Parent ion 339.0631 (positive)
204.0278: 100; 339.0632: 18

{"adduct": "[M+H]+", "neutral_mass": "338.0548", "candidate_formulas": "C12H13F3N2O4S (+3.0 ppm), C15H10ClF3N4 (+3.6 ppm), C11H15ClF4O5 (+4.2 ppm), C17H13F3O2S (-8.9 ppm); 127 CHNOPSFCl formulas within 10 ppm", "formula": "C12H13F3N2O4S", "groups": "amide; sulfone; pyridine; trifluoromethyl", "smiles": "O=C(NC1CCS(=O)(=O)C1)c1cccnc1OCC(F)(F)F", "instrument": "Bruker timsTOF Pro 2", "collision_energy": "20 eV", "ccs": "166.8"}
